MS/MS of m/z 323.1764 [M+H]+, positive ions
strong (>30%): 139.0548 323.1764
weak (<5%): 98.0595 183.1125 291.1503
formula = C17H23FN2O3
precursor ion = C17H24FN2O3+
rdbe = 7
groups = amide, methoxy, tertiary amine, benzene ring, morpholine, pyrrolidine, aryl fluoride
smiles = COc1ccc(CN2CCOC(C(=O)N3CCCC3)C2)cc1F
name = 4-[(3-fluoro-4-methoxyphenyl)methyl]-2-(pyrrolidine-1-carbonyl)morpholine
instrument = Orbitrap ID-X
collision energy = NCE 20%
